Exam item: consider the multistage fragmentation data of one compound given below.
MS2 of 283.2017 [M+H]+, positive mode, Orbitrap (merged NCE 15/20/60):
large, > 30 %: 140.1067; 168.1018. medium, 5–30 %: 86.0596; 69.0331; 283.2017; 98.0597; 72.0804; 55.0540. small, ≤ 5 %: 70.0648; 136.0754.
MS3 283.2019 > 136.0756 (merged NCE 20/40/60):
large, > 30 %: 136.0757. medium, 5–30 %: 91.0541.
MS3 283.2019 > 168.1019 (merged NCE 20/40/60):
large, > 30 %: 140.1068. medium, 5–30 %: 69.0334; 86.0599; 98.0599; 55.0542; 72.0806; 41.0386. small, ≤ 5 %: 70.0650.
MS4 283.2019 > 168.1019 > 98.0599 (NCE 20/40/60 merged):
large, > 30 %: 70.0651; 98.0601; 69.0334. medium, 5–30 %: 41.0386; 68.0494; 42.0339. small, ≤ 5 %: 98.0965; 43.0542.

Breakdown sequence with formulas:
C15H27N2O3+ -(C7H17NO2)-> C8H10NO+
C15H27N2O3+ -(C6H13NO)-> C9H14NO2+ -(C4H6O)-> C5H8NO+
{"formula": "C15H26N2O3", "smiles": "CC(C)C(C(=O)NC1CCC(O)CC1)N1CCCC1=O"}
